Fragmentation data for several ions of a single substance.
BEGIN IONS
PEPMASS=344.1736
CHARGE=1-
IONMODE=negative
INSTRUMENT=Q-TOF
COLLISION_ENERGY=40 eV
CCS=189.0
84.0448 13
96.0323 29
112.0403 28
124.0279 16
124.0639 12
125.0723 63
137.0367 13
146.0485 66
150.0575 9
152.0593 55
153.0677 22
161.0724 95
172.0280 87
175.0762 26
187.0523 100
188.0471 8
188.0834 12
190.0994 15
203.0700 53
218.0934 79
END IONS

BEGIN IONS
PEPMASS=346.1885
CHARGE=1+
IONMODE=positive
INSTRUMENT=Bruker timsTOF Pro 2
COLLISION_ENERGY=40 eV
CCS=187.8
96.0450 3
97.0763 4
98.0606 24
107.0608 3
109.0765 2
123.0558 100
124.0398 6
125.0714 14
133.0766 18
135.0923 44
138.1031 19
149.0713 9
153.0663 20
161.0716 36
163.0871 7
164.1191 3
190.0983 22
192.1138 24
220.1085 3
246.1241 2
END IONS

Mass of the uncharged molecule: 345.1809 from 344.1736 as [M-H]-; 345.1812 from 346.1885 as [M+H]+.
Q: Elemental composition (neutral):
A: C17H23N5O3
Q: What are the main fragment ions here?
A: from the [M-H]- precursor, 218.0934 C11H12N3O2-, 187.0523 C10H7N2O2-, 161.0724 C9H9N2O-, 125.0723 C6H9N2O-, 112.0403 C5H6NO2-
Q: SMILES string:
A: CCc1onc(C)c1NC(=O)C1CC(=O)N(C)C1c1cnn(C)c1C
